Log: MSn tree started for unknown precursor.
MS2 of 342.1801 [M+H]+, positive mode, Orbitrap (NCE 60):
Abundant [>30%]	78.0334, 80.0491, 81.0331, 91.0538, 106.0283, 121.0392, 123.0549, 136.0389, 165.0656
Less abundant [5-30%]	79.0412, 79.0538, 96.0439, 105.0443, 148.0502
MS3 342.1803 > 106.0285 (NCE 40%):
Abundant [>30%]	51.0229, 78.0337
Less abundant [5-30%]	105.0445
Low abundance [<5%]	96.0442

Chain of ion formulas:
C19H24N3O3+ -(C13H20N2O2)-> C6H4NO+
FORMULA: C19H23N3O3
SMILES: CCCCOc1ccc(C=NNC(=O)c2cccnc2)cc1OCC
